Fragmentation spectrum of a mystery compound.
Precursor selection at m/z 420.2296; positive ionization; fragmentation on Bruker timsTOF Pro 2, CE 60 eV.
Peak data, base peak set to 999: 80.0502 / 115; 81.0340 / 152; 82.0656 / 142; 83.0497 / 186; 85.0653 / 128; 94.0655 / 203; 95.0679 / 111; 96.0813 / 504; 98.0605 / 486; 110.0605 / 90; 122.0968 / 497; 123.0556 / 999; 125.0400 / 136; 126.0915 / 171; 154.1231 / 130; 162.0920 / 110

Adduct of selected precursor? [M+H]+
Main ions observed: 123.0556 C6H7N2O+, 122.0968 C8H12N+, 96.0813 C6H10N+
Determine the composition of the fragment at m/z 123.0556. C6H7N2O+
Provide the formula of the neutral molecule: C22H30FN3O4
RDB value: 9
Structural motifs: methoxy, tertiary amine, benzene ring, piperidine, aryl fluoride
SMILES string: c1(OCCCN2CCC(OC)(c3nc(C4CCOCC4)no3)CC2)ccc(F)cc1
Known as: 1-[3-(4-fluorophenoxy)propyl]-4-methoxy-4-[3-(oxan-4-yl)-1,2,4-oxadiazol-5-yl]piperidine
